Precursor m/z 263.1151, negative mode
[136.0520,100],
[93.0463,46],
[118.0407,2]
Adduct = [M-H]-
Formula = C12H16N4O3
Groups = amide; urea; pyridine
Smiles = CC1(NC(=O)Nc2ccc(C(N)=O)nc2)CCOC1
Instrument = Bruker timsTOF Pro 2
Collision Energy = 40 eV
Ccs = 164.5
